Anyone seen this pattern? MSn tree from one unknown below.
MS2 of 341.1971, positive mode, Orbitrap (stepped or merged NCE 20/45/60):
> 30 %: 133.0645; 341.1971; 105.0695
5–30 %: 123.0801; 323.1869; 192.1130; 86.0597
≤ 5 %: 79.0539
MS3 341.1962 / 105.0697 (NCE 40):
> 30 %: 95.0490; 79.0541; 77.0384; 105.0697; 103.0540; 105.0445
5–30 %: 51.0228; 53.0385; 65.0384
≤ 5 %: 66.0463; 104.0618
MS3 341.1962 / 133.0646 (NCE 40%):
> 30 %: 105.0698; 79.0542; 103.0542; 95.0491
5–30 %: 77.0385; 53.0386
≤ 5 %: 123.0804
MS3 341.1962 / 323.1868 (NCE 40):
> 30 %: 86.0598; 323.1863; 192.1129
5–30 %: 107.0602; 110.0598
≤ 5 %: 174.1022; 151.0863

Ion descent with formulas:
C19H25N4O2+, minus C11H16N4O2 gives C8H9+
C19H25N4O2+, minus C10H16N4O gives C9H9O+
C19H25N4O2+, minus H2O gives C19H23N4O+
Precursor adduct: [M+H]+. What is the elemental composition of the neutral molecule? C19H24N4O2. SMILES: Cc1ccc(C)c(C(=O)NCc2nc(C)cc(N3CCOCC3)n2)c1.
